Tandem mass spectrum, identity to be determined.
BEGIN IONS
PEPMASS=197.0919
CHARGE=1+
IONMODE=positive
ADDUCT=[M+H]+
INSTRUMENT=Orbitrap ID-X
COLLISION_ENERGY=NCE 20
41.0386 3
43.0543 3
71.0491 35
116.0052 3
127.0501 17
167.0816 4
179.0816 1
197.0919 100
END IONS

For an [M+H]+ ion, the uncharged species has mass 197.0919 - 1.0073 = 196.0846 Da.
Filtering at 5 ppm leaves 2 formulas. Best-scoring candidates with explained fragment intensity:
C7H14F2N2S +0.2 ppm, 9%
C9H12N2O3 -0.9 ppm, 96%
m/z 71.0491 unexplained by C7H14F2N2S; explained by C9H12N2O3 as C4H7O+.
Note: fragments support C9H12N2O3 best. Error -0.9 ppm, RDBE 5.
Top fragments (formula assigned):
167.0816 C8H11N2O2+, loss of formaldehyde (CH2O)
127.0501 C5H7N2O2+, loss of C4H6O
71.0491 C4H7O+, loss of C5H6N2O2
43.0543 C3H7+, loss of C6H6N2O3
For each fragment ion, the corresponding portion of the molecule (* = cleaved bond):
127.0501 *n1cc(C(=O)O)c(C)n1
71.0491 *C1CCOC1
Compound: Cc1nn(C2CCOC2)cc1C(=O)O; Formula: C9H12N2O3
